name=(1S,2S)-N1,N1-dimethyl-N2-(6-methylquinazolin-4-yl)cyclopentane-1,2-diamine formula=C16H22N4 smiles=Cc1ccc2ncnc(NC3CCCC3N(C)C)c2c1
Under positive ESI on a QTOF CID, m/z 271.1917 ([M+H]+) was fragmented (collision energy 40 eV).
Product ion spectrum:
mz,intensity,formula
67.0542,61,C5H7+
71.0731,30,C4H9N+
84.0808,206,C5H10N+
112.1123,329,C7H14N+
116.0495,21,
143.0605,250,C9H7N2+
160.0872,400,C9H10N3+
172.0971,22,
184.0872,22,C11H10N3+
199.1235,22,C13H15N2+
226.1343,999,C14H16N3+
Collision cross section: 166.8
